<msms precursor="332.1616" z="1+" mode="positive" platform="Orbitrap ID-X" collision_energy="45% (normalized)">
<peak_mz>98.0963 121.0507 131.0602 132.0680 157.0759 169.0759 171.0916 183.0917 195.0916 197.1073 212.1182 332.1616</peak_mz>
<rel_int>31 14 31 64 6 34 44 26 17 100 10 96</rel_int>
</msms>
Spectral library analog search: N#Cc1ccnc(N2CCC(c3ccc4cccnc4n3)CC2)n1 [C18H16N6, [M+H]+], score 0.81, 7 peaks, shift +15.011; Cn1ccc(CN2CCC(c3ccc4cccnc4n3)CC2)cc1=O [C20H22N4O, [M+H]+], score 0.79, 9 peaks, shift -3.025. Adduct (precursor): [M+H]+. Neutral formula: C18H17N7. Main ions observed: 197.1073 C13H13N2+, 183.0917 C12H11N2+, 171.0916 C11H11N2+, 169.0759 C11H9N2+, 131.0602 C8H7N2+. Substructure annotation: pyridine; piperidine. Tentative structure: C1CN(c2ccc3nncn3n2)CCC1c1ccc2cccnc2n1.
